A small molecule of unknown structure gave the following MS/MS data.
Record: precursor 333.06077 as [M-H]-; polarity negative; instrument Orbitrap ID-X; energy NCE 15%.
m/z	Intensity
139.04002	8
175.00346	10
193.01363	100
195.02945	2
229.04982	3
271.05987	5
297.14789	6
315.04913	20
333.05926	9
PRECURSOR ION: C16H13O8-
FORMULA: C16H14O8
GROUPS: ketone; phenol; alcohol; benzene ring
NAME: Cedrin
SMILES: Cc1c(O)cc2c(c1O)C(=O)C(O)C(c1cc(O)c(O)c(O)c1)O2
REPORTED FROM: Cedrus deodara
